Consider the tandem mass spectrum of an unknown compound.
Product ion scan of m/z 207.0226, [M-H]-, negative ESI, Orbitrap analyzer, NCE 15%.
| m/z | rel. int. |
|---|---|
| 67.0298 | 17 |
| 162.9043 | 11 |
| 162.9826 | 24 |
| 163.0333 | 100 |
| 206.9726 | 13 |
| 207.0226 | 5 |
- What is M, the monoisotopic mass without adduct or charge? 208.0306
- Give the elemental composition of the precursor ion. C9H7N2O2S-
- Top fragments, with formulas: 163.0333 C8H7N2S-, 67.0298 C3H3N2-
- The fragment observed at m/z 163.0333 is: C8H7N2S-
- NEUTRAL_LOSSES: CO2 (carbon dioxide) to 163.0333
- Which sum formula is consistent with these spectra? C9H8N2O2S
- RDBE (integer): 7
- Substructures: carboxylic acid; thiophene; pyrazole
- Give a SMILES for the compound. O=C(O)c1ccc(Cn2cccn2)s1
